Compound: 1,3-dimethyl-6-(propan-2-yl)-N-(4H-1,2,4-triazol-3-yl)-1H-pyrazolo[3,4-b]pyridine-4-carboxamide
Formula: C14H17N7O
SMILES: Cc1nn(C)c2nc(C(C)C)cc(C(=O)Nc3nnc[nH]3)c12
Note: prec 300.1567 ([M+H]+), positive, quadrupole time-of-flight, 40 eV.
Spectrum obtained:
188.119 / 100 "C11H14N3+"; 190.134 / 50 "C11H16N3+"; 175.111 / 47; 146.072 / 43 "C8H8N3+"; 174.103 / 31 "C10H12N3+"; 258.135 / 29; 284.126 / 15 "C13H14N7O+"; 216.114 / 15 "C12H14N3O+"; 282.145 / 13 "C14H16N7+"; 300.156 / 12 "C14H18N7O+"; 285.133 / 12 "C13H15N7O+"; 215.130 / 9 "C12H15N4+".
CCS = 173.7
